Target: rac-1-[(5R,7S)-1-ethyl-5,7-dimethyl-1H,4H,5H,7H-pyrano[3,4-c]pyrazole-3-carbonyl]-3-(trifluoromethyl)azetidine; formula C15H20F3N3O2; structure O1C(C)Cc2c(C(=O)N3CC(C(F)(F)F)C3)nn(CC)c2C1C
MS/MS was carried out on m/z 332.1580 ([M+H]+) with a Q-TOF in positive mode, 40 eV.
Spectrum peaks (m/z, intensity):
# tall (>30%)
163.0871, 207.1132
# medium (5-30%)
135.0559
# short (<5%)
179.0821
Ion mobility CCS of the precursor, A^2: 173.6
